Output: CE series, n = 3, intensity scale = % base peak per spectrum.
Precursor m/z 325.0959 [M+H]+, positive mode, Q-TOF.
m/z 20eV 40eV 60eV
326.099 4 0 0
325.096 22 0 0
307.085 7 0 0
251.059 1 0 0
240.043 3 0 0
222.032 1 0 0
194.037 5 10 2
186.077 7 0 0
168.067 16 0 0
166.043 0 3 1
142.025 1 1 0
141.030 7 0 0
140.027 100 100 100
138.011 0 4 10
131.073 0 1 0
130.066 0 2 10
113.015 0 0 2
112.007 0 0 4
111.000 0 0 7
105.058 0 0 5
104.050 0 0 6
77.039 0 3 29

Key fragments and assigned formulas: 168.067 C8H10NO3+; 140.027 C7H7ClN+; 77.039 C6H5+. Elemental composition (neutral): C15H17ClN2O4. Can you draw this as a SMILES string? CC(CNC(=O)C1CC(=O)N(c2ccccc2Cl)C1)C(=O)O.
